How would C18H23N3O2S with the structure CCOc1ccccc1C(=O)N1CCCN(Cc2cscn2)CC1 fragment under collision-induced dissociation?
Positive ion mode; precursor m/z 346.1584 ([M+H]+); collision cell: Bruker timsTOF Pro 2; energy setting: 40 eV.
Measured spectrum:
77.0393 (36, C6H5+), 91.0548 (41, C7H7+), 93.0341 (56, C6H5O+), 93.0703 (92, C7H9+), 103.0547 (82, C8H7+), 121.0287 (609, C7H5O2+), 121.0652 (999, C8H9O+), 131.0496 (240, C9H7O+), 149.0603 (619, C9H9O2+), 206.1183 (46, C12H16NO2+)
CCS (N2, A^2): 175.8
